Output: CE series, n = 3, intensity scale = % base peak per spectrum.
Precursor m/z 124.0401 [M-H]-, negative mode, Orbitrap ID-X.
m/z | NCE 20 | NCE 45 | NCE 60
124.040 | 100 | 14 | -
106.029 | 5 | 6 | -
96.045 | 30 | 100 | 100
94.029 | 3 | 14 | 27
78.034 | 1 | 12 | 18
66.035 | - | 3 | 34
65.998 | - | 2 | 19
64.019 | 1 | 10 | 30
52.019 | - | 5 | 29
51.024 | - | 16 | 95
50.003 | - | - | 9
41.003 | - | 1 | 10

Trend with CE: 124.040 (C6H6NO2-) dominant early, 96.045 (C5H6NO-) dominant late.
FRAGMENTS: 96.045 C5H6NO-, 94.029 C5H4NO-, 78.034 C5H4N-, 66.035 C4H4N-, 64.019 C4H2N-
FORMULA: C6H7NO2
CLASS: Pyridines and derivatives / Hydroxypyridines
SMILES: OCc1ccc(O)cn1
NAME: 6-(hydroxymethyl)pyridin-3-ol
REPORTED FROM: Codonopsis pilosula
